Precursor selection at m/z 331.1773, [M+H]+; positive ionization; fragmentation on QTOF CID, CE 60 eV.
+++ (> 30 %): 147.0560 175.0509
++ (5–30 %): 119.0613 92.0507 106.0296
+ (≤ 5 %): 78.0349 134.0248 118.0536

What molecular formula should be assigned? C17H22N4O3. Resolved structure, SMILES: Cn1cc(C(=O)N2CCC(N3CCOCC3)C2)c(-c2ccoc2)n1.
